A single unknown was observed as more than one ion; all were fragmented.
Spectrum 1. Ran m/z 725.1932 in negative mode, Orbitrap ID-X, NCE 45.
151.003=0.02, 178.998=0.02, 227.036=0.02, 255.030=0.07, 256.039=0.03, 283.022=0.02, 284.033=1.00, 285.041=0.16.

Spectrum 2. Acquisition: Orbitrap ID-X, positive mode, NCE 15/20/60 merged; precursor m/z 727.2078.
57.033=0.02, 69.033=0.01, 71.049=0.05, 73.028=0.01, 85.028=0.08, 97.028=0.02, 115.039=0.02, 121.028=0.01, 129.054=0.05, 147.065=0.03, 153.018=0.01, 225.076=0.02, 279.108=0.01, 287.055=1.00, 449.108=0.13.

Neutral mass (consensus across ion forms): 726.2005 from 725.1932 as [M-H]-; 726.2005 from 727.2078 as [M+H]+
- What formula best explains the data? C32H38O19
- Note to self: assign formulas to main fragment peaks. from the [M-H]- precursor, 285.041 C15H9O6-; 284.033 C15H8O6-; 255.030 C14H7O5-
- SMILES: CC1OC(OCC2OC(Oc3c(-c4ccc(O)cc4)oc4cc(O)cc(O)c4c3=O)C(OC3OCC(O)C(O)C3O)C(O)C2O)C(O)C(O)C1O
- Can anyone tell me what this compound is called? Camelliaside B
